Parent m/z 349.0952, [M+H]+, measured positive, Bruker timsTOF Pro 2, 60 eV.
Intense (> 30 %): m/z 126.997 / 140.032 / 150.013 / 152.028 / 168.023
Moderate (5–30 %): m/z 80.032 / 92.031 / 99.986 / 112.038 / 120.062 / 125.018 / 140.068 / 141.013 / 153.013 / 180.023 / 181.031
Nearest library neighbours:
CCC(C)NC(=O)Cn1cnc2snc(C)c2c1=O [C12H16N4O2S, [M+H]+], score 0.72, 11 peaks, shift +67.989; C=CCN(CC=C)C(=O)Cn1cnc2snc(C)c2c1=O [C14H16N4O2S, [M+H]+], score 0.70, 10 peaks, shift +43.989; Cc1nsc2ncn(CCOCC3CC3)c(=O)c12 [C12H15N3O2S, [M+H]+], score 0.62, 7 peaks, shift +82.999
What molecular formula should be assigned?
C13H15F3N4O2S
Peak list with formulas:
140.032 C4H5F3NO+, 120.062 C5H8F2N+, 112.038 C3H5F3N+
Resolved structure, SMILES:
Cc1nsc2ncn(CC(=O)N(CC(F)(F)F)C(C)C)c(=O)c12
What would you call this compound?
2-{3-methyl-4-oxo-4H,5H-[1,2]thiazolo[5,4-d]pyrimidin-5-yl}-N-(propan-2-yl)-N-(2,2,2-trifluoroethyl)acetamide
